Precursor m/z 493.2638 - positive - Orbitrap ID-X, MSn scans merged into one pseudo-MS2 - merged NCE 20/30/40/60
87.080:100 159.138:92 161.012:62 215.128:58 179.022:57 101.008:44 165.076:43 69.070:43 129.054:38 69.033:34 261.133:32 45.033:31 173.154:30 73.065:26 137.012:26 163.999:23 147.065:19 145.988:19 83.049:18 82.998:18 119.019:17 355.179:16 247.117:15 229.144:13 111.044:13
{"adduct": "[M+H-H2O]+", "candidate_formulas": "C20H40ClFN8O2S (+0.7 ppm), C23H42O12 (-1.1 ppm), C16H38F3N8O5P (+3.1 ppm); 107 CHNOPSFCl formulas within 5 ppm", "formula": "C23H42O12", "class": "Peptidomimetics / Depsipeptides", "smiles": "CCC(C)C(O)C(=O)OC(C(=O)OC(C(=O)OCC(O)C(O)C(O)C(O)CO)C(C)CC)C(C)C"}
